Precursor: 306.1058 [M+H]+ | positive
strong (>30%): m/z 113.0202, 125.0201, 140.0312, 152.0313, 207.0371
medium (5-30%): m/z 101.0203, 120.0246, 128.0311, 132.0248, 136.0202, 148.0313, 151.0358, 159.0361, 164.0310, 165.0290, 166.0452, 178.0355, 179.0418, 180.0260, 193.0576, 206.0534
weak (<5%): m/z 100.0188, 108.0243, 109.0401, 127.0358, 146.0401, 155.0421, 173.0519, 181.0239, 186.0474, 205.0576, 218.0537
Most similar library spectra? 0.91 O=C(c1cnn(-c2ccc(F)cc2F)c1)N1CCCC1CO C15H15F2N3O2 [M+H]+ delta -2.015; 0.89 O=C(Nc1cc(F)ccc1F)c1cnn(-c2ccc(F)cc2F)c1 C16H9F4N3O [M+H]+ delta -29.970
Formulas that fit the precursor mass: C10H11N9O3 (+0.1 ppm), C15H13F2N3O2 (+3.1 ppm), C12H20ClN3O2S (+6.7 ppm); 43 CHNOPSFCl formulas within 10 ppm
Elemental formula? C15H13F2N3O2
Main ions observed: 207.0371 C10H5F2N2O+, 179.0418 C9H5F2N2+, 113.0202 C6H3F2+
Functional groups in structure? amide; benzene ring; pyrazole; aryl fluoride
Structure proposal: O=C(c1cnn(-c2ccc(F)cc2F)c1)N1CCC12COC2
Name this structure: 1-[1-(2,4-difluorophenyl)-1H-pyrazole-4-carbonyl]-6-oxa-1-azaspiro[3.3]heptane
Instrument: Bruker timsTOF Pro 2
Energy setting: 60 eV
Collision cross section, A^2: 167.5
